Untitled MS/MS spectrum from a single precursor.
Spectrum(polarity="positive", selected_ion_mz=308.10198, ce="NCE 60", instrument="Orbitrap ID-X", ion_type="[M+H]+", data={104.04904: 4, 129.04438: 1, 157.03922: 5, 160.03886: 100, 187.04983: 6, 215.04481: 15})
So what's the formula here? C17H13N3O3. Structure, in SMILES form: Nc1nc2cc3c(cc2cc1C(=O)Nc1ccccc1)OCO3.
